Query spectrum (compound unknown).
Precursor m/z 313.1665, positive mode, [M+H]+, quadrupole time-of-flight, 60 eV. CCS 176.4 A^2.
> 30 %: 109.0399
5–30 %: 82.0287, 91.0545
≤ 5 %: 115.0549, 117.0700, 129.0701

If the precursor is [M+H]+, then M = 313.1665 - 1.0073 = 312.1592 Da.
32 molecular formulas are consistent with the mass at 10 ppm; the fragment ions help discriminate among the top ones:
C10H20N10S -0.3 ppm, 100%
C14H21FN4O3 -1.7 ppm, 100%
C17H20N4O2 +1.9 ppm, 100%
C12H21ClN8 +4.7 ppm, 100%
C12H18F2N8 -9.7 ppm, 100%
On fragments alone C17H20N4O2 and C10H20N10S are a draw. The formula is C17H20N4O2 (+1.9 ppm, RDBE 10).
Fragment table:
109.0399 C5H5N2O+, loss of C12H16N2O
91.0545 C7H7+, loss of C10H14N4O2; benzyl/tropylium
82.0287 C4H4NO+, loss of C13H17N3O
Substructure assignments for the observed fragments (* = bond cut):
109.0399 *C(=O)c1cn[nH]c1C
91.0545 *C(*)c1ccccc1
This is 5-methyl-N-{[(2R,3S)-1-methyl-5-oxo-2-phenylpyrrolidin-3-yl]methyl}-1H-pyrazole-4-carboxamide (C17H20N4O2): Cc1[nH]ncc1C(=O)NCC1CC(=O)N(C)C1c1ccccc1
Stereo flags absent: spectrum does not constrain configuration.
